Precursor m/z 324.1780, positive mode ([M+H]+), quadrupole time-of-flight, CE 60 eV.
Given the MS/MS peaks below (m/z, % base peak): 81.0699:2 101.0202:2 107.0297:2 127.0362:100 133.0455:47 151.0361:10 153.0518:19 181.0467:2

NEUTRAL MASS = 323.1697
PRECURSOR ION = C18H24F2NO2+
FRAGMENTS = 153.0518 C9H7F2+; 151.0361 C9H5F2+; 127.0362 C7H5F2+
FORMULA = C18H23F2NO2
RDBE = 7
GROUPS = amide, benzene ring, aryl fluoride
SMILES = O=C(NC(C)CCC1CCCO1)C1CC1c1c(F)cccc1F
